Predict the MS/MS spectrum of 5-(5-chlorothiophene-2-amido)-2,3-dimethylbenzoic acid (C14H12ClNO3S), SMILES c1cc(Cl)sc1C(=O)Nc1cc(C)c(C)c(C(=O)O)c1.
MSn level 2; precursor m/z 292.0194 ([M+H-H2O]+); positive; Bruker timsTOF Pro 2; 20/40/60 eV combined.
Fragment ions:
72.984   79,
77.039   58 "C6H5+",
91.054   70 "C7H7+",
93.069   48 "C7H9+",
116.956   67 "C4H2ClS+",
118.066   31 "C8H8N+",
121.064   50 "C8H9O+",
144.951   999 "C5H2ClOS+",
146.061   227 "C9H8NO+",
186.037   24,
200.045   23,
200.051   23,
228.049   23 "C13H10NOS+",
264.024   183 "C13H11ClNOS+",
292.021   568 "C14H11ClNO2S+"
Ion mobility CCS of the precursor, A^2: 166.5
